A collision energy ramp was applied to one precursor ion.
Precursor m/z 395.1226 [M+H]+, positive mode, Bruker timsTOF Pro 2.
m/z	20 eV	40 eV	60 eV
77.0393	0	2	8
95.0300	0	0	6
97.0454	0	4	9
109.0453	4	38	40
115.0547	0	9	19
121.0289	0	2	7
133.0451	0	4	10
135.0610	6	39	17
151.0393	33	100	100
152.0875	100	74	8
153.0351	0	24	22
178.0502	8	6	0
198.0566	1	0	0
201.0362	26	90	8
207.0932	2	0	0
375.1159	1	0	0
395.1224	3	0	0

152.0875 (C9H11FN+) rules the low-energy spectrum, and 151.0393 (C8H7O3+) rules the high-energy one.
Q: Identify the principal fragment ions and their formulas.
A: 201.0362 C9H7F2O3+, 153.0351 C8H6FO2+, 152.0875 C9H11FN+, 151.0393 C8H7O3+, 135.0610 C9H8F+, 133.0451 C9H6F+, 115.0547 C9H7+, 109.0453 C7H6F+
Q: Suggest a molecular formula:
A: C19H17F3N2O4
Q: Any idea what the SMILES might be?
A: O=C(NCc1cc2c(cc1OC(F)F)OCO2)NC1CC1c1cccc(F)c1
